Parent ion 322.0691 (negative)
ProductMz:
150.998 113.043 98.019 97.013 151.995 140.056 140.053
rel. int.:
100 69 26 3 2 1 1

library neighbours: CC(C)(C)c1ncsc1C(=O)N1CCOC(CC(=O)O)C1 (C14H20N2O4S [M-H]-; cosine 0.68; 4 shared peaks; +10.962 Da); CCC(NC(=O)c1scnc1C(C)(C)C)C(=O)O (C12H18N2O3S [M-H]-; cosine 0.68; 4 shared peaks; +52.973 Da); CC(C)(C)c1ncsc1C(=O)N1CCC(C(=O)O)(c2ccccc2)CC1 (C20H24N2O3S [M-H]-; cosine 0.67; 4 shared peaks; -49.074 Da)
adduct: [M-H]-
neutral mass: 323.0762
formula: C14H17N3O2S2
fragments: 150.998 C6H3N2OS-
name: 4-tert-butyl-N-{4H,6H,7H-pyrano[4,3-d][1,3]thiazol-2-yl}-1,3-thiazole-5-carboxamide
smiles: CC(C)(C)c1ncsc1C(=O)Nc1nc2c(s1)COCC2
instrument: Bruker timsTOF Pro 2
collision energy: 60 eV
ccs: 180.4
